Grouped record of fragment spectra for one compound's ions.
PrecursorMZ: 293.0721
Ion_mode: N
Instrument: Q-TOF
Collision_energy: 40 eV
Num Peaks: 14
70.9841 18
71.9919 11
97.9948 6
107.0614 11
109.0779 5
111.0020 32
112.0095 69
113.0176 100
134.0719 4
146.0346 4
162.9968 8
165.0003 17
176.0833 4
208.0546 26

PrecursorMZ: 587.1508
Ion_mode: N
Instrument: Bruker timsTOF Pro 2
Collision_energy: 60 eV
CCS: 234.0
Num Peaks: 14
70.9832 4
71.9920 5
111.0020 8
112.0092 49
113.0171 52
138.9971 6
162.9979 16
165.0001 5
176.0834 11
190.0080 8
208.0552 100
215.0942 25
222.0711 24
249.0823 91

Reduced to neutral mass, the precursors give 294.0794 from 293.0721 as [M-H]-, 294.0790 from 587.1508 as [2M-H]-.
FORMULA: C12H14N4O3S
FRAGMENTS: from the [2M-H]- precursor, 249.0823 C11H13N4OS-; 190.0080 C8H4N3OS-; 138.9971 C5H3N2OS-; 113.0171 C4H5N2S-; 111.0020 C4H3N2S-
SMILES: CCCn1cc(C(=O)NCc2nc(C(=O)O)cs2)cn1
